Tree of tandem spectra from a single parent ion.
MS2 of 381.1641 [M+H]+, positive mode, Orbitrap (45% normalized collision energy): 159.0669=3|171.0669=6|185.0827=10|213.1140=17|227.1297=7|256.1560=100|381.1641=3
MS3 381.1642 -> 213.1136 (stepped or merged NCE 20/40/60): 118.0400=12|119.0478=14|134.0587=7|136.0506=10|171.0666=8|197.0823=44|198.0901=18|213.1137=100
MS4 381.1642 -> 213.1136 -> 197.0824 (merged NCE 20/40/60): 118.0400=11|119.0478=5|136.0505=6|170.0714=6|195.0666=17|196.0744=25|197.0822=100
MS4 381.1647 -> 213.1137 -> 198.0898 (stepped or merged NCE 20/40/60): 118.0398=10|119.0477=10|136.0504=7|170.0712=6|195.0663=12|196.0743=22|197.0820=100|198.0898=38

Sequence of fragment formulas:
C17H20F3N6O+ -(C5H7F3N2O)-> C12H13N4+ -(CH4)-> C11H9N4+
C17H20F3N6O+ -(C5H7F3N2O)-> C12H13N4+ -(CH3)-> C11H10N4+
{"formula": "C17H19F3N6O", "name": "Upadacitinib", "smiles": "CCC1CN(C(=O)NCC(F)(F)F)CC1c1cnc2cnc3[nH]ccc3n12"}
